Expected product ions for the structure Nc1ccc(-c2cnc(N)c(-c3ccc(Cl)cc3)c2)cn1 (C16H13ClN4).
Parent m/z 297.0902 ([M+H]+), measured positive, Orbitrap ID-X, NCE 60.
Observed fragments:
tall [above 30% of base peak] | 218.0843 228.0687 [C16H8N2+] 244.0874 [C16H10N3+] 245.0952 [C16H11N3+] 263.0374 [C16H8ClN2+] 280.0641 [C16H11ClN3+] 297.0908 [C16H14ClN4+]
medium [5-30%] | 143.0731 205.0763 219.0921 253.0530 261.1138 [C16H13N4+]
